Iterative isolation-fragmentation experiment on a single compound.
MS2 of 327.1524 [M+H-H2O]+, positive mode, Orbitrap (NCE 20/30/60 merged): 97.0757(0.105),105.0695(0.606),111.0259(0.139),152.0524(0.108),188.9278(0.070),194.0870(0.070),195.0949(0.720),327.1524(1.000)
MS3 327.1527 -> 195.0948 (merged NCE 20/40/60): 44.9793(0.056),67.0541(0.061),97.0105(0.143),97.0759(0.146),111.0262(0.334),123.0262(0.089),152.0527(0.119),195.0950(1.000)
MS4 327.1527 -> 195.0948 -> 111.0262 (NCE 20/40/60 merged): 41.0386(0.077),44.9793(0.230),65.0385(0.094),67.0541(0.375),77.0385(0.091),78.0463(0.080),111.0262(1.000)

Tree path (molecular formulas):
C19H23N2OS+ -(C9H8O)-> C10H15N2S+ -(C4H8N2)-> C6H7S+
Formula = C19H24N2O2S
Smiles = C(O)(CN1CCN(C(=O)Cc2cccc(C)c2)CC1)c1cccs1
